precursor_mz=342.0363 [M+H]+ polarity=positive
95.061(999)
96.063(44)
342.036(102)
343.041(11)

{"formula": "C15H12BrN5", "name": "8-bromo-4-{[(1-methyl-1H-pyrazol-5-yl)methyl]amino}quinoline-3-carbonitrile", "smiles": "Cn1nccc1CNc1c(C#N)cnc2c(Br)cccc12", "instrument": "Bruker timsTOF Pro 2", "collision_energy": "stepped 20/40/60 eV", "ccs": "172.1"}
